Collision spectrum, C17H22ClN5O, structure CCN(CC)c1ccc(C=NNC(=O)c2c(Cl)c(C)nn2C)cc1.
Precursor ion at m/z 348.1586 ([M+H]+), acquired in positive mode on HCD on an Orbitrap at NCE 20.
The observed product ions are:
[
146.0832 8 <C9H10N2+>
175.1226 4 <C11H15N2+>
209.0741 12
319.1191 12 <C15H18ClN5O+>
320.1367 3
348.1582 100 <C17H23ClN5O+>
]
